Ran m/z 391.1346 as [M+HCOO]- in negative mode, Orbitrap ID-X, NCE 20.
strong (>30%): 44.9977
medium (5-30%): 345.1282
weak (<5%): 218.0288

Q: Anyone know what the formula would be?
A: C15H23FN2O4S
Q: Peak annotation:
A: 345.1282 C15H22FN2O4S-
Q: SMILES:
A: CCOC1CCCN(S(=O)(=O)c2cc(F)ccc2NCCO)C1
